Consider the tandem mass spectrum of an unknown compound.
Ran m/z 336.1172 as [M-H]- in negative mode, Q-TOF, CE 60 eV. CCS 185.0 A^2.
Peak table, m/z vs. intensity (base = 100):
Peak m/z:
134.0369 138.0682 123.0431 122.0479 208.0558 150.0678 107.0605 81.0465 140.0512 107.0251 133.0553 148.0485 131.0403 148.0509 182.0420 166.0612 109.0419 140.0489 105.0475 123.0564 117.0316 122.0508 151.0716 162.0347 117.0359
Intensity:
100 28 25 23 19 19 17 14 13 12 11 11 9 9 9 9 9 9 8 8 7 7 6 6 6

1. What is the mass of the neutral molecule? 337.1238
2. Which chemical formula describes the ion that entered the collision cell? C16H16F2N3O3-
3. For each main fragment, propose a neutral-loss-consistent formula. 150.0678 C7H8N3O-, 122.0479 C6H6N2O-, 107.0251 C5H3N2O-
4. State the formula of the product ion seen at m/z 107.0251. C5H3N2O-
5. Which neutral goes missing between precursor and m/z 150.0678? C9H8F2O2
6. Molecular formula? C16H17F2N3O3
7. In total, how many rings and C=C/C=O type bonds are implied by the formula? 9
8. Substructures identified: phenol, aniline nitrogen, benzene ring, morpholine, pyrimidine
9. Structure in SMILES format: Cc1nc(O)cc(N2CCOC(c3ccc(OC(F)F)cc3)C2)n1
